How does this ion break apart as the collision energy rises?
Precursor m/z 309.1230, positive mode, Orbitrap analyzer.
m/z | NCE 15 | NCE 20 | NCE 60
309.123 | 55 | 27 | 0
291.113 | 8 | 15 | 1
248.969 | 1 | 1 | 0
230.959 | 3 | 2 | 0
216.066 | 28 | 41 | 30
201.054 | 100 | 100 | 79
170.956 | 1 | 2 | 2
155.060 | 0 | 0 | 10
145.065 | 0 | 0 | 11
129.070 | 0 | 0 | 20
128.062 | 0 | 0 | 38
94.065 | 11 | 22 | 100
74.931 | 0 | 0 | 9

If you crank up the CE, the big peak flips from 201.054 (C12H9O3+) to 94.065 (C6H8N+).
ADDUCT	[M+H]+
FRAGMENTS	291.113 C18H15N2O2+; 216.066 C12H10NO3+; 201.054 C12H9O3+; 145.065 C10H9O+; 129.070 C10H9+; 128.062 C10H8+; 94.065 C6H8N+
FORMULA	C18H16N2O3
SMILES	O=C(O)c1cccc(-c2ccc(CNCc3cccnc3)o2)c1
